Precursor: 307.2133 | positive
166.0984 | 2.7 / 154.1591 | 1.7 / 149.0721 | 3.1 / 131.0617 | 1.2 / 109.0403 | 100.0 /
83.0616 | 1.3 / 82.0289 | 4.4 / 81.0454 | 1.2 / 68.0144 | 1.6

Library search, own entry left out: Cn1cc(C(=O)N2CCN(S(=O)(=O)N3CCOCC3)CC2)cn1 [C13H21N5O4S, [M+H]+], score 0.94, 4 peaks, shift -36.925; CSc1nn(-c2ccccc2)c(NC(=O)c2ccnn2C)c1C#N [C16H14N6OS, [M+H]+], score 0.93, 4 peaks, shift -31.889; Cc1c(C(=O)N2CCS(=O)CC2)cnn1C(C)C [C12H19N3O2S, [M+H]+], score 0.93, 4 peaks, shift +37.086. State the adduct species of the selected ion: [M+H]+. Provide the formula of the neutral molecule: C16H26N4O2. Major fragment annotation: 149.0721 C8H9N2O+, 109.0403 C5H5N2O+, 82.0289 C4H4NO+. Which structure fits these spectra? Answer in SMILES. Cc1[nH]ncc1C(=O)NC(C)(C)C(=O)NCC1CCCCC1. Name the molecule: N-(cyclohexylmethyl)-2-methyl-2-[(5-methyl-1H-pyrazol-4-yl)formamido]propanamide. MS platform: Bruker timsTOF Pro 2. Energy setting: 60 eV. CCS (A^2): 193.0.
